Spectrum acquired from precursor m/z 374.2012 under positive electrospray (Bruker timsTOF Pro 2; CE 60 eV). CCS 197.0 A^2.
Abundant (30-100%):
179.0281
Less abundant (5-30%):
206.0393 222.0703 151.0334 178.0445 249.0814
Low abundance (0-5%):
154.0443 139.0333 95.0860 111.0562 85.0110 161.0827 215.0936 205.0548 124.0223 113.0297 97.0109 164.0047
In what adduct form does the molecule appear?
[M+H]+
Uncharged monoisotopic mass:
373.1936
Determine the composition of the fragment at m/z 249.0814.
C11H13N4OS+
m/z 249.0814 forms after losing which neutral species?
C8H15N
What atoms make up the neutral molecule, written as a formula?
C19H27N5OS
Double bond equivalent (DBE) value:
9
Resolved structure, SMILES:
CCc1csc(-n2cc(C(=O)N3CCN(C)CC34CCCCC4)cn2)n1
